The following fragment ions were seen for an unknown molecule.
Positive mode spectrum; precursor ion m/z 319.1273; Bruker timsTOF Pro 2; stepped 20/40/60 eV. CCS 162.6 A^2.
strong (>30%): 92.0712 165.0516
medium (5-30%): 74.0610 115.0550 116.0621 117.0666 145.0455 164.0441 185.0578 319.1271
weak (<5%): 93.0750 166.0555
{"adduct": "[M+H]+", "formula": "C14H17F3N2O3", "smiles": "O=C(NC(CO)CO)NC1(C(F)(F)F)CCc2ccccc21"}
